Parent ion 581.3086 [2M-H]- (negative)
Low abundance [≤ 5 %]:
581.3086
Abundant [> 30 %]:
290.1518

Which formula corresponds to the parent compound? C15H21N3O3. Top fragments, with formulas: 290.1518 C15H20N3O3-. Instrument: Bruker timsTOF Pro 2. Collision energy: 20 eV. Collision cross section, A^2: 233.4.
